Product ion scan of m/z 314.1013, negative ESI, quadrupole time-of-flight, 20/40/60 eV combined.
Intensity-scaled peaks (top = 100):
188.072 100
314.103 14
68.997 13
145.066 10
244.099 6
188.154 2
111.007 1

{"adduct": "[M-H]-", "neutral_mass": "315.1082", "precursor_ion": "C15H15F3NO3-", "fragments": "244.099 C14H14NO3-, 188.072 C11H10NO2-, 145.066 C10H9O-, 68.997 CF3-", "formula": "C15H16F3NO3", "rdbe": "7", "groups": "amide, alcohol, benzene ring, furan, trifluoromethyl", "smiles": "Cc1cc2cc(C(=O)NCCC(O)C(F)(F)F)oc2cc1C"}
